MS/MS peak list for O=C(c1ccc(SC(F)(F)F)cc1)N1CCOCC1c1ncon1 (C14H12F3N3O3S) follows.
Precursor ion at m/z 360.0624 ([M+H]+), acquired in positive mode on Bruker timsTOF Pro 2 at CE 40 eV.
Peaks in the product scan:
```text
* (206.9897, 48)
* (204.9937, 1000) <C8H4F3OS+>
* (176.9991, 121)
* (156.9917, 25) <C7H3F2S+>
* (145.0259, 28)
* (135.9982, 75)
* (127.0017, 23)
* (95.0289, 44)
```
CCS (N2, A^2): 175.6
